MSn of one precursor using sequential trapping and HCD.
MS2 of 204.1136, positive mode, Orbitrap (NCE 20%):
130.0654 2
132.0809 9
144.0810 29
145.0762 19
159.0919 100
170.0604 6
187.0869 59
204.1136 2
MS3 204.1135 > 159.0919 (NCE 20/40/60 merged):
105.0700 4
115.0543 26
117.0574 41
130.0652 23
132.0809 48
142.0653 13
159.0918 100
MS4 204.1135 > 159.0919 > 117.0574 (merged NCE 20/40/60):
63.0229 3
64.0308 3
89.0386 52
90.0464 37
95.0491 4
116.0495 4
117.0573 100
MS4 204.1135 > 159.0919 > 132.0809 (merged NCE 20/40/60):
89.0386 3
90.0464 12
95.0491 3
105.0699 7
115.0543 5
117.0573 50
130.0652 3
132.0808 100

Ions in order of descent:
C11H14N3O+ -(CH3NO)-> C10H11N2+ -(C2H4N)-> C8H7N+
C11H14N3O+ -(CH3NO)-> C10H11N2+ -(CHN)-> C9H10N+
Precursor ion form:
[M+H]+
State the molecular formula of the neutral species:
C11H13N3O
Assigned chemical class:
Organoheterocyclic compounds > Indoles and derivatives > Tryptamines and derivatives
Deduced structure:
C(c1c[nH]c2ccccc12)C(N)C(N)=O
Library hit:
L-Tryptophanamide
